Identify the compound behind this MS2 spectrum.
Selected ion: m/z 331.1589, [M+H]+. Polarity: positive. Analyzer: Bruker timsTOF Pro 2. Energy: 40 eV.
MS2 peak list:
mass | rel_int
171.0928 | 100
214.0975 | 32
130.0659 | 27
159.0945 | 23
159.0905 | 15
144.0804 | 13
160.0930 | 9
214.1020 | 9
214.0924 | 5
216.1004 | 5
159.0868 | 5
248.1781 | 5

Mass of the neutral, [M+H]+ basis: 331.1589 - 1.0073 = 330.1516 Da
Of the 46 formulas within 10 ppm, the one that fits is C17H22N4OS (+0.6 ppm, RDBE 9).
Annotated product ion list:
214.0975 C12H12N3O+, loss of C5H11NS
171.0928 C11H11N2+, loss of C6H12N2OS
159.0905 C10H11N2+, loss of C7H12N2OS
Structural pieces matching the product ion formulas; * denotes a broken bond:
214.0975 *C(=O)NCc1cn(C)nc1-c1ccccc1
171.0928 *Cc1cn(C)nc1-c1ccccc1
159.0905 *c1cn(C)nc1-c1ccccc1
The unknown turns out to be 3-methyl-1-[(1-methyl-3-phenyl-1H-pyrazol-4-yl)methyl]-3-(thiolan-3-yl)urea; its formula is C17H22N4OS and its SMILES is CN(C(=O)NCc1cn(C)nc1-c1ccccc1)C1CCSC1.
